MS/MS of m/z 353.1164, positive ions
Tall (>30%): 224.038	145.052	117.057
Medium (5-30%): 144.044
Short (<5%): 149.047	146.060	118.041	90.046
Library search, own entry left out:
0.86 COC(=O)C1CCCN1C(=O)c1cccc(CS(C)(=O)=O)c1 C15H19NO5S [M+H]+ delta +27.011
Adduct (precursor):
[M+H]+
Which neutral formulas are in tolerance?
C16H20N2O5S (-0.5 ppm), C10H19F3N2O8 (-0.6 ppm), C8H22ClFN6O4S (-1.3 ppm), C16H23ClF2O2S (+4.5 ppm); 52 CHNOPSFCl formulas within 5 ppm
What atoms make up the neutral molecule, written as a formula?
C16H20N2O5S
Ion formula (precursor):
C16H21N2O5S+
Candidate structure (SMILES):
CS(=O)(=O)N1CCc2cc(C(=O)N3CCCC(C(=O)O)C3)ccc21
MS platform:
Orbitrap ID-X
Energy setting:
NCE 60
